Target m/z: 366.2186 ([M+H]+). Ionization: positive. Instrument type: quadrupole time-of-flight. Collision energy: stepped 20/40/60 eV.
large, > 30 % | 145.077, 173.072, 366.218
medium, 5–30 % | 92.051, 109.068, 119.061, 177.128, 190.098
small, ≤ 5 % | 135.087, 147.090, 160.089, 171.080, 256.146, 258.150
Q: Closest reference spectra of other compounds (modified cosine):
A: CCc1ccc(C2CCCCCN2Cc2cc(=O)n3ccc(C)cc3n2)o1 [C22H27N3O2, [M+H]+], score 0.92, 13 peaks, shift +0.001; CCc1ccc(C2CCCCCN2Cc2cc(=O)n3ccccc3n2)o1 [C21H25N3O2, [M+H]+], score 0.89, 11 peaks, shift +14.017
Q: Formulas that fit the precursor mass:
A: C22H27N3O2 (+2.7 ppm), C14H31N5O4S (+4.5 ppm), C19H31N3O2S (-6.5 ppm); 33 CHNOPSFCl formulas within 10 ppm
Q: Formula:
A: C22H27N3O2
Q: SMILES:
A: CCc1ccc(C2CCCCCN2Cc2cc(=O)n3cccc(C)c3n2)o1
